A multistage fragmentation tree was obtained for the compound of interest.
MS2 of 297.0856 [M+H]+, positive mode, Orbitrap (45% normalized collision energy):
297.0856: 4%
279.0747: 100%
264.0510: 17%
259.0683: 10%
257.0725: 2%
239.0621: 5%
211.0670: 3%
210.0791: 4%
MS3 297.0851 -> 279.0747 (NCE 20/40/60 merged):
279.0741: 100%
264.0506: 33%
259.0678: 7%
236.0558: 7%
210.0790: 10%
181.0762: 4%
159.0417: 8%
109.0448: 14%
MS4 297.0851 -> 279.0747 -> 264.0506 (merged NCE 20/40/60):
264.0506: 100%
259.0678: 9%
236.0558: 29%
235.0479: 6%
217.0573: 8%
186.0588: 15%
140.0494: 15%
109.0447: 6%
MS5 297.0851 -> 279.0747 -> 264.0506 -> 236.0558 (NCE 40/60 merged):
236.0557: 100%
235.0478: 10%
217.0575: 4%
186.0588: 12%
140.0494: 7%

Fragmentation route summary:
C14H12F3N2O2+ -(H2O)-> C14H10F3N2O+ -(CH3)-> C13H7F3N2O+ -(CO)-> C12H7F3N2+
FORMULA	C14H11F3N2O2
CLASS	Trifluoromethylbenzenes
NAME	Flunixin
SMILES	Cc1c(Nc2ncccc2C(=O)O)cccc1C(F)(F)F
